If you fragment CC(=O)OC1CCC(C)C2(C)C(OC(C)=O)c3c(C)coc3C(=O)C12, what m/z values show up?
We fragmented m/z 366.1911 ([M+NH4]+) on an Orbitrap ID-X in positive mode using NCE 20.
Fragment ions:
faint [≤ 5 %]	307.1546
moderate [5–30 %]	229.1229,247.1333
intense [> 30 %]	289.1442
